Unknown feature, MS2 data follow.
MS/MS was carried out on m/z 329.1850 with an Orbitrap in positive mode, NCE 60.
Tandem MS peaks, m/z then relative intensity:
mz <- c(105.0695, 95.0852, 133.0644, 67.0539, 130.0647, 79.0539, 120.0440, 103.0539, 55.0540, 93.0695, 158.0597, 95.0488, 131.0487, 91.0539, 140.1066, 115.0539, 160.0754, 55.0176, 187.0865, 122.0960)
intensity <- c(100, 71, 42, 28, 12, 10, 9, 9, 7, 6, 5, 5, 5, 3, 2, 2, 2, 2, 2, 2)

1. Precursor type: [M+H]+
2. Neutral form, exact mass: 328.1787
3. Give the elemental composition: C19H24N2O3
4. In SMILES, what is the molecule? COCCC1(c2nc(C3CCOc4ccccc43)no2)CCCC1
